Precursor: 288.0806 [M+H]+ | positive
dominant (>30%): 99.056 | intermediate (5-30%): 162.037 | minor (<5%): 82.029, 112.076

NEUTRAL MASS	287.0728
CANDIDATE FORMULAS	C14H13N3O2S (+1.7 ppm), C9H14ClN7S (+4.6 ppm), C16H14ClNO2 (+7.0 ppm), C10H13N3O7 (-7.1 ppm); 40 CHNOPSFCl formulas within 10 ppm
FORMULA	C14H13N3O2S
FRAGMENTS	162.037 C9H8NS+, 99.056 C4H7N2O+, 82.029 C4H4NO+
RDBE	10
SMILES	Cc1cc(NC(=O)C(C)Sc2ccc(C#N)cc2)on1
INSTRUMENT	Bruker timsTOF Pro 2
COLLISION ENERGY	20 eV
CCS	168.7
